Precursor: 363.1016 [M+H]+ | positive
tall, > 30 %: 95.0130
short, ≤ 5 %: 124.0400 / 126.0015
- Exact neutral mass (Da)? 362.0936
- Possible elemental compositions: C17H18N2O5S (+1.9 ppm), C20H17F3OS (-2.5 ppm), C13H17F2N4O4P (-3.4 ppm), C20H23ClS2 (+3.7 ppm); 125 CHNOPSFCl formulas within 10 ppm
- So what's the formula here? C17H18N2O5S
- Can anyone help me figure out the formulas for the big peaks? 95.0130 C5H3O2+
- What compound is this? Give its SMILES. COC(=O)c1sccc1NC(=O)C1CCN(C(=O)c2ccco2)CC1
- Instrument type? Bruker timsTOF Pro 2
- Which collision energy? 60 eV
- CCS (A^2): 186.2
